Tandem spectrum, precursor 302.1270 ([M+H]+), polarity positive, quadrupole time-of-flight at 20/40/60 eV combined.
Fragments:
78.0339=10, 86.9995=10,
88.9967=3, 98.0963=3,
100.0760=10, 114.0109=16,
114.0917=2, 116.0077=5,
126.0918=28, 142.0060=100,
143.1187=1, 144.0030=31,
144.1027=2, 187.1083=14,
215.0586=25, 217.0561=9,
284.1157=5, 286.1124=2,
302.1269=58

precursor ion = C13H21ClN3O3+
fragments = 215.0586 C9H12ClN2O2+, 142.0060 C6H5ClNO+, 126.0918 C7H12NO+
formula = C13H20ClN3O3
rdbe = 5
smiles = Cn1cc(Cl)cc1C(=O)NCC(O)CN1CCOCC1
name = 4-chloro-N-[2-hydroxy-3-(morpholin-4-yl)propyl]-1-methyl-1H-pyrrole-2-carboxamide
